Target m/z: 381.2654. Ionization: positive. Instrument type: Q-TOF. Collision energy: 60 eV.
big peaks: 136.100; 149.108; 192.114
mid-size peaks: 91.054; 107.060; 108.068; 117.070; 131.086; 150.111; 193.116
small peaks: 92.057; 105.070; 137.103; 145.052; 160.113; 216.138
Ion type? [M+H]+. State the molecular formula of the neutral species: C23H32N4O. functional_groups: urea; benzene ring; pyrrolidine; imidazole. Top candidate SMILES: CCC(c1ccccc1)C1CCCN1C(=O)NCCc1cn2c(n1)CCCC2. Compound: N-(2-{5H,6H,7H,8H-imidazo[1,2-a]pyridin-2-yl}ethyl)-2-(1-phenylpropyl)pyrrolidine-1-carboxamide.
